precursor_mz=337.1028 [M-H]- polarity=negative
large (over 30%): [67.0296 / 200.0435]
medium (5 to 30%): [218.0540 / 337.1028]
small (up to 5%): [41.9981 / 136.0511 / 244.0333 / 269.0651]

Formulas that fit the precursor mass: C10H18F4N2O6 (-0.1 ppm), C14H13F3N6O (-0.6 ppm), C10H19ClN6O5 (-1.4 ppm), C13H23ClF4OS (+1.9 ppm), C12H23F4O2PS (+2.4 ppm); 40 CHNOPSFCl formulas within 5 ppm. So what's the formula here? C14H13F3N6O. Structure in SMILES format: Cn1nc(C(F)(F)F)c2cc(C(=O)NCCn3cccn3)cnc21. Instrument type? Orbitrap ID-X. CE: 30% (normalized).
